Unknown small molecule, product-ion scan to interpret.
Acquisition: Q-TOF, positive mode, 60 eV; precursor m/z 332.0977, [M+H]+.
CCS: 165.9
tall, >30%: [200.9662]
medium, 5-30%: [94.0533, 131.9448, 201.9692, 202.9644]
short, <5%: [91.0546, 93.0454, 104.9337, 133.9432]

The [M+H]+ assignment implies a neutral mass of 332.0977 - 1.0073 = 331.0904 Da.
Elemental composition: C13H22BrN3O2, +2.7 ppm, RDBE 4.
The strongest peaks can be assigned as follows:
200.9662 C6H6BrN2O+, loss of C7H17NO
94.0533 C5H6N2+, loss of C8H17BrNO2
93.0454 C5H5N2+, loss of C8H18BrNO2
Identity: 4-bromo-N-(4-hydroxy-2,3,3-trimethylbutan-2-yl)-1,5-dimethyl-1H-pyrazole-3-carboxamide, C13H22BrN3O2, structure Cc1c(Br)c(C(=O)NC(C)(C)C(C)(C)CO)nn1C.
